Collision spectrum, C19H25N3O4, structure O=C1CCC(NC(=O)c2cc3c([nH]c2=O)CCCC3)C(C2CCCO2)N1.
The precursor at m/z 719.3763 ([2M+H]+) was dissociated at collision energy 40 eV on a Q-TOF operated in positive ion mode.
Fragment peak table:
strong (>30%): 360.1932 [C19H26N3O4+]
medium (5-30%): 342.1799 [C19H24N3O3+]
weak (<5%): 84.0539 193.0982 [C10H13N2O2+] 198.0567 [C12H8NO2+]
CCS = 264.2
